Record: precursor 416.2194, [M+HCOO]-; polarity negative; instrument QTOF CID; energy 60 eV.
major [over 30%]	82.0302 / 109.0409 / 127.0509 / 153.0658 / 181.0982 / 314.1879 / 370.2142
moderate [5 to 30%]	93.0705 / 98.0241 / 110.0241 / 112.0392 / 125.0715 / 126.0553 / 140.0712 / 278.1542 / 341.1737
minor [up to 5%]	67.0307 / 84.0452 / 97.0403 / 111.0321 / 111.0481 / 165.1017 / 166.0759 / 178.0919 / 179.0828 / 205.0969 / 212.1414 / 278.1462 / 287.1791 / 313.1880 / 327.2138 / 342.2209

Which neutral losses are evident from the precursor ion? CH2O2 (formic acid from the adduct) to 370.2142
Proposed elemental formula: C21H29N3O3
Elucidated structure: O=C1CCC(C(=O)NC2CCOC3(CCN(Cc4ccccc4)CC3)C2)N1
Assigned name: (2R)-N-{9-benzyl-1-oxa-9-azaspiro[5.5]undecan-4-yl}-5-oxopyrrolidine-2-carboxamide
